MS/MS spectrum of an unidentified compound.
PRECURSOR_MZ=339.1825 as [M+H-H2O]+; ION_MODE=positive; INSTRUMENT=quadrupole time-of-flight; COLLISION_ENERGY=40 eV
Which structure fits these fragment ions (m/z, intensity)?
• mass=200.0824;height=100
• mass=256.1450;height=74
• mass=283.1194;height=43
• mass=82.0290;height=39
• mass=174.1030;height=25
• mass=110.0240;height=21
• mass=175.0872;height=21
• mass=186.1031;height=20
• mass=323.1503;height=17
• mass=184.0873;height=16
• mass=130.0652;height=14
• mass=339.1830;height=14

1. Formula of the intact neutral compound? C19H24N4O3
2. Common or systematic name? N-[(1-acetylpyrrolidin-3-yl)methyl]-1-(4-methoxyphenyl)-5-methyl-1H-pyrazole-3-carboxamide
3. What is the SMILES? COc1ccc(-n2nc(C(=O)NCC3CCN(C(C)=O)C3)cc2C)cc1
